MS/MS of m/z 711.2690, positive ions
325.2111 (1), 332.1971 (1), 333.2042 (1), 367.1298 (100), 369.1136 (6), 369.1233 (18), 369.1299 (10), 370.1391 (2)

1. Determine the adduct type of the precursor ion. [2M+Na]+
2. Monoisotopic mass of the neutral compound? 344.1404
3. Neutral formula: C18H21ClN4O
4. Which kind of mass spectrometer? Bruker timsTOF Pro 2
5. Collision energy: 20 eV
6. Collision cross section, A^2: 256.0
